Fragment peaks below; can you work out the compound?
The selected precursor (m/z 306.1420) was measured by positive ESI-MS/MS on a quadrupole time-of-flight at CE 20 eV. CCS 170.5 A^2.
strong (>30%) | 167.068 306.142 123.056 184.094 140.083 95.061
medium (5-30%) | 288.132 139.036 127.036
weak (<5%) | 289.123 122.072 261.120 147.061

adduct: [M+H]+
neutral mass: 305.1340
precursor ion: C16H18F2N3O+
fragments: 184.094 C10H12F2N+; 167.068 C10H9F2+; 140.083 C6H10N3O+; 123.056 C6H7N2O+; 95.061 C5H7N2+
formula: C16H17F2N3O
rdbe: 9
groups: amide, benzene ring, pyrazole, aryl fluoride
smiles: Cc1cc(CC(=O)NCC2(c3ccc(F)cc3F)CC2)n[nH]1
name: N-{[1-(2,4-difluorophenyl)cyclopropyl]methyl}-2-(5-methyl-1H-pyrazol-3-yl)acetamide
